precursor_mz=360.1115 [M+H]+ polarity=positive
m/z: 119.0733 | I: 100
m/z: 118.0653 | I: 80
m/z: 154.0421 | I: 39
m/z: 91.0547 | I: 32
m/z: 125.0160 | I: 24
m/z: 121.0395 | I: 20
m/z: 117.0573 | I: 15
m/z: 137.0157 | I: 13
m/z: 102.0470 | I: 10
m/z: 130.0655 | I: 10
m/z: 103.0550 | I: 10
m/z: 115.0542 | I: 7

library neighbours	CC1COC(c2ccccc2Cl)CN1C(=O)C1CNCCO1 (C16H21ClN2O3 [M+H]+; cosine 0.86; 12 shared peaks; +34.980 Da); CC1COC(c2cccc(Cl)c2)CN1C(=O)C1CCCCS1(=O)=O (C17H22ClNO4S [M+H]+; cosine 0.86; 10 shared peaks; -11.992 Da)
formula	C18H18ClN3O3
fragments	154.0421 C8H9ClN+, 125.0160 C7H6Cl+, 119.0733 C8H9N+, 118.0653 C8H8N+, 91.0547 C7H7+
groups	amide; nitrile; benzene ring; morpholine; aryl chloride
smiles	Cc1onc(CC(=O)N2CC(c3ccccc3Cl)OCC2C)c1C#N
instrument	Bruker timsTOF Pro 2
collision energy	60 eV
ccs	177.9
